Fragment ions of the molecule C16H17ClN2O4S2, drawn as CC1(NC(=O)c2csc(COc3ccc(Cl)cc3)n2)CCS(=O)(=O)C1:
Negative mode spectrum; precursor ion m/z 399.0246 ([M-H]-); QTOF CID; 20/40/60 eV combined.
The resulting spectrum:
peaks = [(399.025, 100, "C16H16ClN2O4S2-"), (267.001, 30, "C11H8ClN2O2S-"), (223.995, 4, "C10H7ClNOS-"), (165.012, 9, "C7H5N2OS-"), (140.005, 9, "C5H4N2OS-"), (126.996, 38, "C6H4ClO-"), (78.987, 22, "CH3O2S-"), (63.964, 10, "O2S-")]
Collision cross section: 197.4
